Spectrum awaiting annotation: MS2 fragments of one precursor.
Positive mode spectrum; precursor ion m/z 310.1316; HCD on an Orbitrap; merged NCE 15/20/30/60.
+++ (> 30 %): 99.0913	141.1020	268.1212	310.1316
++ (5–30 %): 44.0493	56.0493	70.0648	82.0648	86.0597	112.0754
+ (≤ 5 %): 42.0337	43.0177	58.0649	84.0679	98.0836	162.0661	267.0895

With [M+H]+ as the ion type, we get M = 310.1316 - 1.0073 = 309.1243.
Elemental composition C15H20ClN3O2 (-0.3 ppm, RDBE 7), picked from 15 formulas within 5 ppm.
Assign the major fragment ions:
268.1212 C13H19ClN3O+, loss of ketene (C2H2O)
141.1020 C7H13N2O+, loss of C8H8ClNO
112.0754 C6H10NO+, loss of C9H11ClN2O
99.0913 C5H11N2+, loss of C10H10ClNO2
86.0597 C4H8NO+, loss of C11H13ClN2O
82.0648 C5H8N+, loss of C10H13ClN2O2
70.0648 C4H8N+, loss of C11H13ClN2O2
56.0493 C3H6N+, loss of C12H15ClN2O2
44.0493 C2H6N+, loss of C13H15ClN2O2
On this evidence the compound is 2-(4-acetylpiperazin-1-yl)-N-(5-chloro-2-methylphenyl)acetamide (C15H20ClN3O2), SMILES CC(=O)N1CCN(CC(=O)Nc2cc(Cl)ccc2C)CC1.
